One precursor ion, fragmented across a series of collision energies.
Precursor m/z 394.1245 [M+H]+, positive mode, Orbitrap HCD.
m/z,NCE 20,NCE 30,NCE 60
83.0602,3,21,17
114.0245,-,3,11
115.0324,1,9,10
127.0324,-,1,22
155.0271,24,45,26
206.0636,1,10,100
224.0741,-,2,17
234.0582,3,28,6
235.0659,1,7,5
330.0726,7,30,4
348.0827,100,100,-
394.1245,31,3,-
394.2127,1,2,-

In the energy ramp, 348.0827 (C16H18N3O2S2+) starts as the base peak and 206.0636 (C11H12NOS+) ends as it.
{"fragments": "348.0827 C16H18N3O2S2+; 330.0726 C16H16N3OS2+; 234.0582 C12H12NO2S+; 224.0741 C11H14NO2S+; 206.0636 C11H12NOS+; 155.0271 C6H7N2OS+; 127.0324 C5H7N2S+; 114.0245 C4H6N2S+", "formula": "C18H23N3O3S2", "smiles": "CCOC(=O)c1c(NC(=O)CSc2nccn2C)sc2c1CCCCC2"}
